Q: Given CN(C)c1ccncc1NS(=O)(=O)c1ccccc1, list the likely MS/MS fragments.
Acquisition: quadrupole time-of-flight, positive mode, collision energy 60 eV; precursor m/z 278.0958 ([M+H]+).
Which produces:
- LARGE [30-100%]: 80.0504, 93.0456, 95.0612, 108.0689, 122.0719
- MEDIUM [5-30%]: 68.0504, 78.0347, 79.0425, 105.0454, 107.0611
- SMALL [0-5%]: 119.0608
CCS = 159.2
